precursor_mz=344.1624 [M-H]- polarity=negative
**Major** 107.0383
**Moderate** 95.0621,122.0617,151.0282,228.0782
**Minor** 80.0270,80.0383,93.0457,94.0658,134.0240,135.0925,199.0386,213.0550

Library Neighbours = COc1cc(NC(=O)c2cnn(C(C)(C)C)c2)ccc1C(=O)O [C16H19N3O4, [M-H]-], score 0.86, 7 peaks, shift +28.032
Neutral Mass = 345.1689
Formula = C18H23N3O4
Precursor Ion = C18H22N3O4-
Fragments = 122.0617 C7H8NO-; 107.0383 C6H5NO-; 95.0621 C5H7N2-
Smiles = O=C(Nc1ccc(C(=O)O)c(OC)c1)c1cnn(C(C)(C)C)c1CC
Instrument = Bruker timsTOF Pro 2
Collision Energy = 60 eV
Ccs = 191.1
